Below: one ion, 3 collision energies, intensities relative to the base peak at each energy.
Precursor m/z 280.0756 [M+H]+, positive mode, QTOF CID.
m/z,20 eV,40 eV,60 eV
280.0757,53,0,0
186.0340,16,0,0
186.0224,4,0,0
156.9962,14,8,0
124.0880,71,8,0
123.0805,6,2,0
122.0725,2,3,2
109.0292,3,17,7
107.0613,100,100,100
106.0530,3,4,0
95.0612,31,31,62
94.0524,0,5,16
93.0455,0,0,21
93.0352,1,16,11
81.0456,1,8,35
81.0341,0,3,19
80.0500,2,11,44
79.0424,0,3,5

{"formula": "C12H13N3O3S", "smiles": "O=S(=O)(c1ccccc1O)N1CC(c2cc[nH]n2)C1"}
